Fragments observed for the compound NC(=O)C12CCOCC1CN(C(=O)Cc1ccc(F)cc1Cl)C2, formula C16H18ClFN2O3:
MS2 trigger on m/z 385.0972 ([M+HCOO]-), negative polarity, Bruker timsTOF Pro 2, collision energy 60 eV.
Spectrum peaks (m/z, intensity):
|| m/z || intensità ||
|| 98.061 || 26 ||
|| 108.043 || 2 ||
|| 108.046 || 2 ||
|| 109.047 || 3 ||
|| 126.056 || 68 ||
|| 133.009 || 5 ||
|| 149.028 || 3 ||
|| 162.956 || 3 ||
|| 168.986 || 66 ||
|| 169.099 || 100 ||
Ion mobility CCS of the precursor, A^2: 194.7
